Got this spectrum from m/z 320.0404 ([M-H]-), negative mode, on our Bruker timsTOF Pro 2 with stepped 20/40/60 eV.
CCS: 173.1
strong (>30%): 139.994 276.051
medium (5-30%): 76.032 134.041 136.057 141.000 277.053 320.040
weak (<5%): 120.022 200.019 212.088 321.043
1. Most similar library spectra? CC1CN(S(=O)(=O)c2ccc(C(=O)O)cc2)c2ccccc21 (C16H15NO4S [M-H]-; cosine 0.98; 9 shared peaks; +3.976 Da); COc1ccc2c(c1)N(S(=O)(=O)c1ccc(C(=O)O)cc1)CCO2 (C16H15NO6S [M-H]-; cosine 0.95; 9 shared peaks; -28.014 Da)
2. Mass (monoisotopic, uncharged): 321.0471
3. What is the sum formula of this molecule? C15H12FNO4S
4. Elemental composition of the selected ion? C15H11FNO4S-
5. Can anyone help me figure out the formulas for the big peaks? 276.051 C14H11FNO2S-, 139.994 C6H4O2S-, 76.032 C6H4-
6. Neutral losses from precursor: CO2 (carbon dioxide) to 276.051
7. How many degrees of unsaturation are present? 10
8. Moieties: carboxylic acid; aniline nitrogen; sulfonamide; benzene ring; aryl fluoride
9. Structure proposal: O=C(O)c1ccc(S(=O)(=O)N2CCc3ccc(F)cc32)cc1
10. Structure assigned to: 4-[(6-fluoro-2,3-dihydro-1H-indol-1-yl)sulfonyl]benzoic acid
